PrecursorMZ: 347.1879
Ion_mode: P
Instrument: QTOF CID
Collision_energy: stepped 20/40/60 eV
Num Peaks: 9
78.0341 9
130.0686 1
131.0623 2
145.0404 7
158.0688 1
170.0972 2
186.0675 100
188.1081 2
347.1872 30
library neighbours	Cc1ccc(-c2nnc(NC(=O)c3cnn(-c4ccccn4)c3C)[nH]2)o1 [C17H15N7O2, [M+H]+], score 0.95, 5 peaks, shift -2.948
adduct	[M+H]+
neutral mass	346.1794
formula	C21H22N4O
fragments	186.0675 C10H8N3O+; 145.0404 C8H5N2O+; 78.0341 C5H4N+
groups	amide, benzene ring, pyridine, pyrazole
smiles	Cc1cc(C)c2c(c1)CCN(C(=O)c1cnn(-c3ccccn3)c1C)C2
name	6,8-dimethyl-2-[5-methyl-1-(pyridin-2-yl)-1H-pyrazole-4-carbonyl]-1,2,3,4-tetrahydroisoquinoline
